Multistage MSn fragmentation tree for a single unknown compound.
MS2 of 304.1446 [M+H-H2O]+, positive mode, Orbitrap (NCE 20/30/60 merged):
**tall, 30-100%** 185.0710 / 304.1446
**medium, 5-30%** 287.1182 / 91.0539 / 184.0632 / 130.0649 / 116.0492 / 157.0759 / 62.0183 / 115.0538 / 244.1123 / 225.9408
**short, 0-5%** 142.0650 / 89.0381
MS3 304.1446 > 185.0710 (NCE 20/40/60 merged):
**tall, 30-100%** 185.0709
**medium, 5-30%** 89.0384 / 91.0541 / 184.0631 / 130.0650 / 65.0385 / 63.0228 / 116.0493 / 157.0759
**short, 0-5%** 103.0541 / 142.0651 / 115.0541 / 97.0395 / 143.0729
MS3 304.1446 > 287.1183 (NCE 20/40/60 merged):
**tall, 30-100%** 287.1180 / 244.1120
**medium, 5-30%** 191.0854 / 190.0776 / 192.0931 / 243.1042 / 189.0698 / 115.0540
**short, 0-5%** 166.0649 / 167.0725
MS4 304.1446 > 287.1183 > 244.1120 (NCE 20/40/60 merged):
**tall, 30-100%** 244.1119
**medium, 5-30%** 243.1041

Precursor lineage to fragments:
C19H18N3O+ -(C8H9N)-> C11H9N2O+
C19H18N3O+ -(H3N)-> C19H15N2O+ -(CHNO)-> C18H14N+
So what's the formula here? C19H19N3O2
Inferred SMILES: OC(CNCc1cccc(Oc2ncccn2)c1)c1ccccc1
